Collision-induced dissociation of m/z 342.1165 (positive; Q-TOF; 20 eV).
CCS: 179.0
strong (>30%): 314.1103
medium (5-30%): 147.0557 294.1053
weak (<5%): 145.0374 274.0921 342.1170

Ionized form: [M+H]+. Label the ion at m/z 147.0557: C8H7N2O+. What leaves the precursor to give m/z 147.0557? C9H7F2N3. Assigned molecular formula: C17H13F2N5O. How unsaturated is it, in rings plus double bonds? 13. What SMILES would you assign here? O=C(c1cncc(-n2ccnn2)c1)N1CCCc2cc(F)c(F)cc21.
